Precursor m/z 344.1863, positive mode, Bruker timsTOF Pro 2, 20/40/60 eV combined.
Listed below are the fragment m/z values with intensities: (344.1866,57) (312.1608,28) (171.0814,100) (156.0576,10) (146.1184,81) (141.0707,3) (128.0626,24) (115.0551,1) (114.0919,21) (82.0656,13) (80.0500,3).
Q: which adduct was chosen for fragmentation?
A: [M+H]+
Q: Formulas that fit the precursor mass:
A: C20H25NO4 (+1.9 ppm), C10H26FN7O3S (-3.4 ppm), C18H30FNS2 (-3.9 ppm), C13H22FN7O3 (+6.4 ppm), C20H26ClN3 (-7.3 ppm); 37 CHNOPSFCl formulas within 10 ppm
Q: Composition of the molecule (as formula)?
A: C20H25NO4
Q: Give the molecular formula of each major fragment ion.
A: 312.1608 C19H22NO3+, 171.0814 C12H11O+, 156.0576 C11H8O+, 146.1184 C7H16NO2+, 141.0707 C11H9+, 128.0626 C10H8+, 114.0919 C6H12NO+, 82.0656 C5H8N+
Q: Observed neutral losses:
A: CH4O (methanol) to 312.1608
Q: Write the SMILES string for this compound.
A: COCC1CC(OC)CN1C(=O)Cc1cccc2ccc(OC)cc12
